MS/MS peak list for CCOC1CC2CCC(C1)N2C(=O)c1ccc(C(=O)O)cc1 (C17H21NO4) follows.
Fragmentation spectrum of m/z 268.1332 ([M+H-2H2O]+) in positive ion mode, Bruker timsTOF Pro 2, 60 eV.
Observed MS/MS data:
- Abundant (30-100%): 77.0393
- Less abundant (5-30%): 91.0558 105.0340 116.0632 117.0564
Collision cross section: 163.5
